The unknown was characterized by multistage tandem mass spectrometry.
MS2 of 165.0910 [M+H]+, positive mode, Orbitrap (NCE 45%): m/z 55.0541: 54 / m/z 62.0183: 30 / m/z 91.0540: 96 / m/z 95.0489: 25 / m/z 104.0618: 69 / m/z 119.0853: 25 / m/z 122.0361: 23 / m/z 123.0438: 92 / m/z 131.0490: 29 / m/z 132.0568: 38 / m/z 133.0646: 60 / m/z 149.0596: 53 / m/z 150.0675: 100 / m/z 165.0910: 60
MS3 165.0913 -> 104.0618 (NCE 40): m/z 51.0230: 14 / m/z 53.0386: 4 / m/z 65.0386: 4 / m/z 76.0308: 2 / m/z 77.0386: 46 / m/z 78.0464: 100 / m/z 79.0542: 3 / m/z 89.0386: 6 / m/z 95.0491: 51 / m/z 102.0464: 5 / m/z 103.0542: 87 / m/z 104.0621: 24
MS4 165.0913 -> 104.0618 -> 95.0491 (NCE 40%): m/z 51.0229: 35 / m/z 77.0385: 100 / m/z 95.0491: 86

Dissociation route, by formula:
C10H13O2+ -(C2H5O2)-> C8H8+
- What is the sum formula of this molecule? C10H12O2
- Elucidated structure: CC(C)c1cccc(O)c(=O)c1
- Chemical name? hinokitiol
- Anyone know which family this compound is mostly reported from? Cupressaceae
